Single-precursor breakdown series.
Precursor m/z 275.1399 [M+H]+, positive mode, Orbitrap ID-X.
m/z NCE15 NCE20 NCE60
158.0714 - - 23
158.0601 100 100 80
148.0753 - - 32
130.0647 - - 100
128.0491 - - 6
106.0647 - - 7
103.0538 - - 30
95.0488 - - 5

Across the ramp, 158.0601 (C10H8NO+) is the base peak at the low end and 130.0647 (C9H8N+) at the high end.
formula	C15H18N2O3
smiles	OC(=O)C(NC(=O)c1ccc2ccn(C)c2c1)C(C)C
